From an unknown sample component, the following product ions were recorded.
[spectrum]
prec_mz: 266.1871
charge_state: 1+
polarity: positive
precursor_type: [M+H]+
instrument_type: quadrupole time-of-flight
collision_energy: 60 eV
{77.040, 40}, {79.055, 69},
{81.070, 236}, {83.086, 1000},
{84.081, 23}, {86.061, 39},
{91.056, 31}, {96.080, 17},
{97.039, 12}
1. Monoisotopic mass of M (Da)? 265.1790
2. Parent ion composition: C14H24N3O2+
3. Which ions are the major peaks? 86.061 C4H8NO+, 83.086 C6H11+, 81.070 C6H9+, 79.055 C6H7+, 77.040 C6H5+
4. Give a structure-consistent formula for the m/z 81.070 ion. C6H9+
5. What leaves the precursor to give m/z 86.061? C10H16N2O
6. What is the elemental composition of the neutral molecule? C14H23N3O2
7. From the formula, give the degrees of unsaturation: 5
8. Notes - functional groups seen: urea
9. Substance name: 1-(cyclopentylmethyl)-3-(5-ethyl-3-methyl-1,2-oxazol-4-yl)-1-methylurea
10. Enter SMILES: C(=O)(Nc1c(C)noc1CC)N(C)CC1CCCC1
